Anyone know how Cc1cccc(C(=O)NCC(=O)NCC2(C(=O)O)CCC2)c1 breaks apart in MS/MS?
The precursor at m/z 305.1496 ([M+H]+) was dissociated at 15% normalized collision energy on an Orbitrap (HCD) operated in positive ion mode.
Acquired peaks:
>30%: 130.0860, 176.0705, 287.1393
5-30%: 119.0490
<5%: 84.0805, 112.0755, 169.0970, 305.1491
